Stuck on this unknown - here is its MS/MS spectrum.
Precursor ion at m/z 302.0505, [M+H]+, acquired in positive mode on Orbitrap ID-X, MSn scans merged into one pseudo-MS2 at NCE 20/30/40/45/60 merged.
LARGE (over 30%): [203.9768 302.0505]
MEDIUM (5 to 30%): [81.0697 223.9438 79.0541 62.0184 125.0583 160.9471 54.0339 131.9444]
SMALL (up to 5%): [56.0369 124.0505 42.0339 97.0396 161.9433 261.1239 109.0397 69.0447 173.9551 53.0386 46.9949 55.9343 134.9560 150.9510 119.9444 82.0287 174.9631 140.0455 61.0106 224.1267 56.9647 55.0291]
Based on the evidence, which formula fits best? C11H16BrN3O2. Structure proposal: Cn1ncc(NC2CCC(O)CC2)c(Br)c1=O.
